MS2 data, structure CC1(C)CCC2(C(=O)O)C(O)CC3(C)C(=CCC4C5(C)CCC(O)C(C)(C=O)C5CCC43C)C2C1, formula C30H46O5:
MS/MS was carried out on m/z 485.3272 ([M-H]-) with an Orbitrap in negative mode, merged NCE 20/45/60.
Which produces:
high, above 30% of base peak: [485.325]
mid, 5-30%: [405.315, 393.315]
low, below 5%: [439.321]
